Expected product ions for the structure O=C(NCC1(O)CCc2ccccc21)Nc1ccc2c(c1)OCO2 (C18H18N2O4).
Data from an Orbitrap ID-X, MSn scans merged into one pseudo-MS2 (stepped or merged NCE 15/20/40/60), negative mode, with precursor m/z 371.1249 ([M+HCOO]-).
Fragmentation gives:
mass/charge,Abundance
41.9983,98
44.9977,20
65.9984,5
90.0349,2
95.0138,7
107.0377,4
108.0454,6
134.0247,4
136.0403,18
188.0716,100
325.1191,68
